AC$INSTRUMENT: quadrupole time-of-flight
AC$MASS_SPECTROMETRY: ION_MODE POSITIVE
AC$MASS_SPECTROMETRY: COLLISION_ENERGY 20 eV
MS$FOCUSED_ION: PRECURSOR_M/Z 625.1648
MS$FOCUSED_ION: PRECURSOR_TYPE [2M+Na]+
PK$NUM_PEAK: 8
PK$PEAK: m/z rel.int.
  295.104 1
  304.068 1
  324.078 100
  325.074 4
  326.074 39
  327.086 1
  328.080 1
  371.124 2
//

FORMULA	C14H17ClFNO3
